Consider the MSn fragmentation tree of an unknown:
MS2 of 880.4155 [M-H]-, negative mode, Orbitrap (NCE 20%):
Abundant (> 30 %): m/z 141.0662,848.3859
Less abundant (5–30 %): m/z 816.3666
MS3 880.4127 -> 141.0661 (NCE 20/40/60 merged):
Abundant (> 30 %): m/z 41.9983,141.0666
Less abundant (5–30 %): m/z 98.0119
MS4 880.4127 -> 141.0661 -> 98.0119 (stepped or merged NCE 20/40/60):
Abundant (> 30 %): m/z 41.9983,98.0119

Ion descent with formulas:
C49H54N9O7- -(C43H45N7O5)-> C6H9N2O2- -(C3H7)-> C3H2N2O2-
1. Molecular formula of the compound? C49H55N9O7
2. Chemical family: Carboxylic acids and derivatives / Amino acids, peptides, and analogues
3. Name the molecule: Elbasvir
4. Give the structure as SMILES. COC(=O)NC(C(=O)N1CCCC1c1ncc(-c2ccc3c(c2)OC(c2ccccc2)n2c-3cc3cc(-c4cnc(C5CCCN5C(=O)C(NC(=O)OC)C(C)C)[nH]4)ccc32)[nH]1)C(C)C
